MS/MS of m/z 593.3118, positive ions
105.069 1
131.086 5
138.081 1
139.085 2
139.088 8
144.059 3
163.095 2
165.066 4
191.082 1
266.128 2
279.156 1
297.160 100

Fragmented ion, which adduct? [2M+H]+
State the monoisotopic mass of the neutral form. 296.1525
Candidate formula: C18H20N2O2
Which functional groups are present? amide, benzene ring, pyridine
Enter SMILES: c1c(NC(=O)C2CC2c2ccccc2C)c(C)cc(=O)n1C
Which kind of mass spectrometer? Bruker timsTOF Pro 2
Energy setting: 60 eV
CCS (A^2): 285.8
